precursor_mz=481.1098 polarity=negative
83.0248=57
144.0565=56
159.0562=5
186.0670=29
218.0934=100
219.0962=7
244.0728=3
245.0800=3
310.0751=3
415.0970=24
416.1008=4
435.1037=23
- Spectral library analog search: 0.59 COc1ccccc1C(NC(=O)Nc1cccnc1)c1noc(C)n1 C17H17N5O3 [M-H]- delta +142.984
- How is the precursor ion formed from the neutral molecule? [M+HCOO]-
- What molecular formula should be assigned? C20H19ClF2N4O3
- Product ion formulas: 435.1037 C20H18ClF2N4O3-, 415.0970 C20H17ClFN4O3-, 218.0934 C11H12N3O2-, 186.0670 C10H8N3O-, 159.0562 C9H7N2O-, 83.0248 C3H3N2O-
- What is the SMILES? C(=O)(NC(c1noc(C)n1)c1ccccc1OC)NC(c1cccc(Cl)c1)C(F)F
- Which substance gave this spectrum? 1-[1-(3-chlorophenyl)-2,2-difluoroethyl]-3-[(2-methoxyphenyl)(5-methyl-1,2,4-oxadiazol-3-yl)methyl]urea
- MS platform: Bruker timsTOF Pro 2
- CE: 20/40/60 eV combined
- CCS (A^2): 286.3
